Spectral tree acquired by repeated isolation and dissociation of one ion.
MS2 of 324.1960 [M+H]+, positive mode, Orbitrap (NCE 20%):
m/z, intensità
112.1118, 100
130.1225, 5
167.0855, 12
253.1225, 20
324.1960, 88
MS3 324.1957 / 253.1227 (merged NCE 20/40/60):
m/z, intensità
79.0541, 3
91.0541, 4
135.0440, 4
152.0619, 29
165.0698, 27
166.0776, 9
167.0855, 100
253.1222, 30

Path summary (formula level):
C21H26NO2+, minus C4H9N gives C17H17O2+
Composition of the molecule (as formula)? C21H25NO2. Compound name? 1-pyrrolidin-1-ylpropan-2-yl 2,2-diphenylacetate. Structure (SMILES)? CC(CN1CCCC1)OC(=O)C(c1ccccc1)c1ccccc1.
